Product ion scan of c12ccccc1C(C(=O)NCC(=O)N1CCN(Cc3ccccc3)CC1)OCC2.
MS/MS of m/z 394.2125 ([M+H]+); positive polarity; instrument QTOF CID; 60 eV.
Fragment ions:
77.040; 6 (C6H5+)
79.056; 8 (C6H7+)
91.055; 38 (C7H7+)
103.055; 8 (C8H7+)
105.071; 36 (C8H9+)
115.055; 11 (C9H7+)
133.066; 100 (C9H9O+)
